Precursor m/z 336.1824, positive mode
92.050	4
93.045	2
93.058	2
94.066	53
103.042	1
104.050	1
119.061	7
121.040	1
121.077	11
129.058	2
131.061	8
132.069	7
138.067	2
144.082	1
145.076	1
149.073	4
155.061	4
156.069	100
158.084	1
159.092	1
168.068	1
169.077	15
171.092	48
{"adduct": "[M+H]+", "formula": "C19H21N5O", "smiles": "CCNc1cc(C(=O)N2CCCC2c2nc3ccccc3[nH]2)ccn1", "name": "4-[2-(1H-1,3-benzodiazol-2-yl)pyrrolidine-1-carbonyl]-N-ethylpyridin-2-amine", "instrument": "Bruker timsTOF Pro 2", "collision_energy": "60 eV", "ccs": "188.6"}
